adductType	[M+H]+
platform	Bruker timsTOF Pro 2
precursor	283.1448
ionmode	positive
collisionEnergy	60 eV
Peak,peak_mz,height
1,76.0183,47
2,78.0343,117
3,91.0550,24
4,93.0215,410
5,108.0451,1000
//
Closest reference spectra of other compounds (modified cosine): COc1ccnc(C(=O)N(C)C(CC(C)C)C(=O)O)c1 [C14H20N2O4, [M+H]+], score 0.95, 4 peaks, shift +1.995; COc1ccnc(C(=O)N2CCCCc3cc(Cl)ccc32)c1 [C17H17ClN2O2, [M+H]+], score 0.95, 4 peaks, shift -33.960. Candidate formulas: C10H18N8S (0.0 ppm), C17H18N2O2 (+2.5 ppm), C16H23ClO2 (-4.0 ppm), C10H15FN8O (+7.9 ppm); 22 CHNOPSFCl formulas within 10 ppm. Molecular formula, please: C17H18N2O2. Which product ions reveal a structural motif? 91.0550 = benzyl/tropylium. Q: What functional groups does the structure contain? amide, methoxy, benzene ring, pyridine, pyrrolidine. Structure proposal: COc1ccc(C(=O)N2CCC(c3ccccc3)C2)nc1.
